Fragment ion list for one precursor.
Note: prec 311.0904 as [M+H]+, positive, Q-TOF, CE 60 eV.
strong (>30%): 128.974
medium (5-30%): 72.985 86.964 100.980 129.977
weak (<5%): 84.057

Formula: C13H15ClN4O3
Name: 3-[(2S,4R)-1-(2-chlorofuran-3-carbonyl)-4-methoxypyrrolidin-2-yl]-4-methyl-4H-1,2,4-triazole
Smiles: C1(OC)CC(c2nncn2C)N(C(=O)c2ccoc2Cl)C1
